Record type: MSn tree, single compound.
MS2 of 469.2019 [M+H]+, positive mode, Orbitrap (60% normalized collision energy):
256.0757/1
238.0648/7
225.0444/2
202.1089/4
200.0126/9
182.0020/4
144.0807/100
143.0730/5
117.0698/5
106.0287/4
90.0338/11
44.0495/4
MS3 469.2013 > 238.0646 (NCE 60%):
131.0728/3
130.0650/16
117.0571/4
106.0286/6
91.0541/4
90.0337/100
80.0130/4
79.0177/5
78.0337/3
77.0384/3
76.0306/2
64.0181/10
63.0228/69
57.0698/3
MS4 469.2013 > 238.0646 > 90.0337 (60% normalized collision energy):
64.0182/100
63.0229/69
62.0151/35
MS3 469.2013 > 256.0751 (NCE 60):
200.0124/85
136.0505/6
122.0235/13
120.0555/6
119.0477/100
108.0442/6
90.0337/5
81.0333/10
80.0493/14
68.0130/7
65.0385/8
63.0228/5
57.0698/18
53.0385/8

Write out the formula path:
C23H29N6O3S+ -(C13H17N3O)-> C10H12N3O2S+
1. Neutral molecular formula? C23H28N6O3S
2. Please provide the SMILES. CCC(C)n1nnc2cc(S(=O)(=O)N(C)CC(=O)NCCc3c[nH]c4ccccc34)ccc21
